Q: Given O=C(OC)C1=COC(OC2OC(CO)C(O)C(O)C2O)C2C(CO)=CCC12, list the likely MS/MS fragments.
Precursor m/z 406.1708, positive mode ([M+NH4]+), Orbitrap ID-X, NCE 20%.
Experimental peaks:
#m/z,abundance,label
149.060,28.1,C9H9O2+
159.044,3.0,C10H7O2+
167.070,2.7,C9H11O3+
177.055,27.7,C10H9O3+
181.086,22.1,C10H13O3+
191.071,17.7,C11H11O3+
195.066,3.3,C10H11O4+
209.081,100.0,C11H13O4+
227.092,48.7,C11H15O5+
